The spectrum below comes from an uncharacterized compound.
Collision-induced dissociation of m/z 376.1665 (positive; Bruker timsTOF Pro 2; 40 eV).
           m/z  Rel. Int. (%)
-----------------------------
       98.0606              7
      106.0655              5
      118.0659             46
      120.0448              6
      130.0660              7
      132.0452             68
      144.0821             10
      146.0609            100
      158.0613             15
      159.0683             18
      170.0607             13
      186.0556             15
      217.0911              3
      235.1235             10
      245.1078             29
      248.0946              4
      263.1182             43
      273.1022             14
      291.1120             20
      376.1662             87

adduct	[M+H]+
formula	C22H21N3O3
smiles	O=C(Cn1ccc(=O)c2ccccc21)Nc1cccc(CN2CCCC2=O)c1
name	2-(4-oxo-1,4-dihydroquinolin-1-yl)-N-{3-[(2-oxopyrrolidin-1-yl)methyl]phenyl}acetamide
